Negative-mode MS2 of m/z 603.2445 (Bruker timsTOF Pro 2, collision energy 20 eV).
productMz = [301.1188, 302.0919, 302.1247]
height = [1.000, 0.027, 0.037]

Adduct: [2M-H]-
Neutral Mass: 302.1267
Formula: C16H18N2O4
Fragments: 301.1188 C16H17N2O4-
